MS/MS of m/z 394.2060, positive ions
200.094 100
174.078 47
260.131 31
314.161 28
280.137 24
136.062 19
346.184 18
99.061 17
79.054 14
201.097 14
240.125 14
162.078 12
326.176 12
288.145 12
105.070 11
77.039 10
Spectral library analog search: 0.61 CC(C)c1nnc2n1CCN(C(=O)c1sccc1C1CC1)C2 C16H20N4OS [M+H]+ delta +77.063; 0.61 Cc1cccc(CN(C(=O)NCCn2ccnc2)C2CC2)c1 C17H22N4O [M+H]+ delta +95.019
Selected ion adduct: [M+H]+
Neutral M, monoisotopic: 393.1976
Formula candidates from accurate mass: C19H25F2N5O2 (+2.8 ppm), C20H34Cl2FNO (-3.6 ppm), C19H31N5S2 (-8.6 ppm); 64 CHNOPSFCl formulas within 10 ppm
What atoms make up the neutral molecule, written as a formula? C19H25F2N5O2
Fragment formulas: 346.184 C18H22F2N5+, 314.161 C16H20N5O2+, 280.137 C13H16F2N5+, 260.131 C13H15FN5+, 240.125 C13H14N5+, 136.062 C5H6N5+, 99.061 C6H8F+, 79.054 C6H7+
Determine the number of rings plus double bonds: 9
SMILES: OC1(Cn2cnc3c(N4C5CCCC4CC(F)(F)C5)ncnc32)CCOCC1
MS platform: Bruker timsTOF Pro 2
Which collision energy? 60 eV
Collision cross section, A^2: 192.5
